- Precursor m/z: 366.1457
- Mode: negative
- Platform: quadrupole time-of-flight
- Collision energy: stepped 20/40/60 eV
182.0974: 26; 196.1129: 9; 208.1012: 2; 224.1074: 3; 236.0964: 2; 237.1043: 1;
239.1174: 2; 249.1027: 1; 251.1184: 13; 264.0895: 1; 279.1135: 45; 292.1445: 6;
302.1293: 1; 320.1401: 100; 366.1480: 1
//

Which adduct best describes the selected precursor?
[M+HCOO]-
Neutral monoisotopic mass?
321.1477
Formula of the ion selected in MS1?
C20H20N3O4-
Interpreted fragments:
320.1401 C19H18N3O2-; 279.1135 C17H15N2O2-; 182.0974 C13H12N-
m/z 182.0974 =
C13H12N-
Which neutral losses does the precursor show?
CH2O2 (formic acid from the adduct) to 320.1401
What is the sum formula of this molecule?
C19H19N3O2
Unsaturation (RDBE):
12
Groups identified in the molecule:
amide, alcohol, nitrile, benzene ring, pyridine
Proposed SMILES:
Cc1ccc2nc(C3CC3)cc(C(=O)N3CC(O)(CC#N)C3)c2c1
